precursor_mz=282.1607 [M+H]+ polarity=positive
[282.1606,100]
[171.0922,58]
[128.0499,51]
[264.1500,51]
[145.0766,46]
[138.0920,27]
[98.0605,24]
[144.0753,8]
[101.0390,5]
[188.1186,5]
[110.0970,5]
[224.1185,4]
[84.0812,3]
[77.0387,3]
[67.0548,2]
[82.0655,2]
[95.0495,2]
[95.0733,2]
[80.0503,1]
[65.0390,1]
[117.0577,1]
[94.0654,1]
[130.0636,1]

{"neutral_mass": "281.1528", "formula": "C17H19N3O", "fragments": "264.1500 C17H18N3+, 171.0922 C11H11N2+, 145.0766 C9H9N2+, 138.0920 C8H12NO+, 128.0499 C9H6N+", "smiles": "C#CCCCC(=O)NCCNc1ccc2ccccc2n1", "instrument": "Bruker timsTOF Pro 2", "collision_energy": "stepped 20/40/60 eV", "ccs": "168.3"}
